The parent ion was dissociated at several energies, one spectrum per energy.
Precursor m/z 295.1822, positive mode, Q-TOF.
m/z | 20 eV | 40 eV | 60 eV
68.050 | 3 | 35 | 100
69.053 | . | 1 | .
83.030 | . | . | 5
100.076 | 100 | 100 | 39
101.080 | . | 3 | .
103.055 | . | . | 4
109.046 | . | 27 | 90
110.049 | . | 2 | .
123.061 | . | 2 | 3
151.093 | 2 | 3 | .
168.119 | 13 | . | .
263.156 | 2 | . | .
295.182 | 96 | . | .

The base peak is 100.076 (C5H10NO+) when the collision energy is low and 68.050 (C4H6N+) when it is high.
1. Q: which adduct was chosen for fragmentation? [M+H]+
2. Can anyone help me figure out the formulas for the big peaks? 168.119 C10H15FN+, 109.046 C7H6F+, 100.076 C5H10NO+, 68.050 C4H6N+
3. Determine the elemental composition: C16H23FN2O2
4. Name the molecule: (2R,4R)-N-[2-(3-fluorophenyl)-2-methylpropyl]-4-methoxypyrrolidine-2-carboxamide
5. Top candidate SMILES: COC1CNC(C(=O)NCC(C)(C)c2cccc(F)c2)C1
